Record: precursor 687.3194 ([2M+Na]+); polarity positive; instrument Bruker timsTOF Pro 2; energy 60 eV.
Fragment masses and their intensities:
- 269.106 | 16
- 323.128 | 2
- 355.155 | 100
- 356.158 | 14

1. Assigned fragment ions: 355.155 C17H21FN4NaO2+
2. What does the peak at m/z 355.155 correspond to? C17H21FN4NaO2+
3. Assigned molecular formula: C17H21FN4O2
4. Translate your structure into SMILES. COCc1n[nH]c(C2CCCCN2C(=O)Cc2ccccc2F)n1
